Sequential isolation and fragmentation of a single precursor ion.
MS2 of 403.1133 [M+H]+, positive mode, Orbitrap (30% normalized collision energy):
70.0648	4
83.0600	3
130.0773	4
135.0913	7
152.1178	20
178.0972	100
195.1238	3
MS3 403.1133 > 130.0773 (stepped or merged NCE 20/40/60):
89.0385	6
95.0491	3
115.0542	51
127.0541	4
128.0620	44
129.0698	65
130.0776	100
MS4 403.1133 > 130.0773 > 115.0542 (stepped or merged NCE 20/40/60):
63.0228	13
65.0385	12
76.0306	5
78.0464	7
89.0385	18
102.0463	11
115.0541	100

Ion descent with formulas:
C19H24BrN4O+ -(C9H14BrN4O)-> C10H10+ -(CH3)-> C9H7+
1. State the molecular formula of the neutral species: C19H23BrN4O
2. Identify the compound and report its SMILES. Cc1cnn(C2CCN(C(=O)NCC3(c4cccc(Br)c4)CC3)C2)c1
